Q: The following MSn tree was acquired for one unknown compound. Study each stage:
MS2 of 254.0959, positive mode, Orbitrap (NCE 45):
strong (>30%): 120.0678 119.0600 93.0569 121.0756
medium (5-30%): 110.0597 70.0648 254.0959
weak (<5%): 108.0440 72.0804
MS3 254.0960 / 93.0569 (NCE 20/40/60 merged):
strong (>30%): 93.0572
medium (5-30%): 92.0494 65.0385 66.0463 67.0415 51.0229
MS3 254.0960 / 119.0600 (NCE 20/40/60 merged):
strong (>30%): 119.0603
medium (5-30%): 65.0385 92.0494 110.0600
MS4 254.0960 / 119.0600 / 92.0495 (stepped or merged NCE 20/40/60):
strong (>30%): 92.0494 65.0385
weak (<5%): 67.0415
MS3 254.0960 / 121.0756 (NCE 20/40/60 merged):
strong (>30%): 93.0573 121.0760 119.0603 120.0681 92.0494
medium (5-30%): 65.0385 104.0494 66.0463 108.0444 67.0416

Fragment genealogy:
C11H16N3O2S+, minus C5H9N2O2S gives C6H7N+
C11H16N3O2S+, minus C4H9NO2S gives C7H7N2+, minus CHN gives C6H6N+
C11H16N3O2S+, minus C4H7NO2S gives C7H9N2+
{"adduct": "[M+H]+", "formula": "C11H15N3O2S", "smiles": "O=S(=O)(N1CCCC1)N1CCc2cccnc21"}
